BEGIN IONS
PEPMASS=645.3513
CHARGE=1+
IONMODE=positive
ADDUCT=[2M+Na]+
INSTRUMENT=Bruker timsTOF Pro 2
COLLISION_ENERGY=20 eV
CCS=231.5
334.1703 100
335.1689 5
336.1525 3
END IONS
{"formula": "C16H23F2N3O", "fragments": "334.1703 C16H23F2N3NaO+"}
